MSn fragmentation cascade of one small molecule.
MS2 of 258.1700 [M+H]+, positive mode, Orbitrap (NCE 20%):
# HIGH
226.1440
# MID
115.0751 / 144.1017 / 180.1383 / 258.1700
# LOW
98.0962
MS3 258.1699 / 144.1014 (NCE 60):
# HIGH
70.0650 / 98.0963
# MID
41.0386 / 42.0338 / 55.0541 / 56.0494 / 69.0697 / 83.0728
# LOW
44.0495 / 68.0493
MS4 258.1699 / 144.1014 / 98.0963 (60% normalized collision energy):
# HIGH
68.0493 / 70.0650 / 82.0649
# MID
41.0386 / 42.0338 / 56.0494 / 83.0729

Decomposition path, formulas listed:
C13H24NO4+, minus C6H10O2 gives C7H14NO2+, minus CH2O2 gives C6H12N+
What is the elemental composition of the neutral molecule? C13H23NO4
Give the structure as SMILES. C1N(C(=O)CCC(C)OC)CCCC1(C)C(=O)O
